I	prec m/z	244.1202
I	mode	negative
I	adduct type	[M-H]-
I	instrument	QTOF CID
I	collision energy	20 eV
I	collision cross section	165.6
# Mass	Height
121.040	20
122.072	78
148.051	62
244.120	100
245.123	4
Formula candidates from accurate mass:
C12H15N5O (-0.7 ppm), C10H20N3O2P (-7.5 ppm), C11H20ClN3O (-8.2 ppm); 7 CHNOPSFCl formulas within 10 ppm
Q: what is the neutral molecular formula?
C12H15N5O
Lost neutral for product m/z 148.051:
C5H8N2
What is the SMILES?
Cn1ccc(CC(=O)Nc2cc(C3CC3)n[nH]2)n1
